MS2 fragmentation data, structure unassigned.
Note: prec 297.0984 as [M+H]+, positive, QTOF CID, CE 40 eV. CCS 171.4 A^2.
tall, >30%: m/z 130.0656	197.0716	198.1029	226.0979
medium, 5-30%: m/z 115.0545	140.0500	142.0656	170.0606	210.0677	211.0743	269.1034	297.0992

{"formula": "C15H12N4O3", "smiles": "Cn1c(=O)[nH]c(=O)c2nc(C=Cc3ccccc3)c(O)nc21"}
